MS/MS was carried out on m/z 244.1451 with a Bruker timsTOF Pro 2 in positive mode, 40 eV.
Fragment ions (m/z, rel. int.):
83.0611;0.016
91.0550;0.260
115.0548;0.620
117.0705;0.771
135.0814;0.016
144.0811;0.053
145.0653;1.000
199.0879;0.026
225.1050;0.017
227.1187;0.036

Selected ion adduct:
[M+H]+
Determine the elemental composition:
C14H17N3O
Fragment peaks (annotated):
227.1187 C14H15N2O+; 117.0705 C9H9+; 115.0548 C9H7+; 91.0550 C7H7+
Determine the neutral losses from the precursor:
H3N (ammonia) to 227.1187
Telltale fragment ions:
91.0550 = benzyl/tropylium
Structure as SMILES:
c1(-c2ccc3c(c2)CCC3)nc(CCCN)no1
Which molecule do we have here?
3-[5-(2,3-dihydro-1H-inden-5-yl)-1,2,4-oxadiazol-3-yl]propan-1-amine
